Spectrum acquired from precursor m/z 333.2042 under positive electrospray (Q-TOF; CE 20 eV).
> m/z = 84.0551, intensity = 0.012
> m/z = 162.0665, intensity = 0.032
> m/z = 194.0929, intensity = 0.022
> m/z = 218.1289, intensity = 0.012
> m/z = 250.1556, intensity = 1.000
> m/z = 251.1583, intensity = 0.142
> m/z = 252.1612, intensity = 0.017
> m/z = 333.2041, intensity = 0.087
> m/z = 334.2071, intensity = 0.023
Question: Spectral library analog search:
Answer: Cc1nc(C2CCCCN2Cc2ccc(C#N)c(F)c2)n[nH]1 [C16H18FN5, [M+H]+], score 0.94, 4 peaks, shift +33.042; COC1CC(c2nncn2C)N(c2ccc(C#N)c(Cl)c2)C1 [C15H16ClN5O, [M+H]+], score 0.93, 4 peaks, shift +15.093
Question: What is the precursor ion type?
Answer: [M+H]+
Question: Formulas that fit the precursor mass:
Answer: C15H28F4O3 (-1.6 ppm), C18H27F3O2 (+1.8 ppm), C16H24N6O2 (+2.6 ppm); 28 CHNOPSFCl formulas within 10 ppm
Question: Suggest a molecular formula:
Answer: C16H24N6O2
Question: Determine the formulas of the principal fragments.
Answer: 250.1556 C13H20N3O2+; 162.0665 C8H8N3O+
Question: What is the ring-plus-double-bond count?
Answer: 8
Question: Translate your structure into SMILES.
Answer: COC1CC(c2nncn2C)N(c2cncc(OCC(C)C)n2)C1
Question: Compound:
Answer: 2-[(2S,4R)-4-methoxy-2-(4-methyl-4H-1,2,4-triazol-3-yl)pyrrolidin-1-yl]-6-(2-methylpropoxy)pyrazine
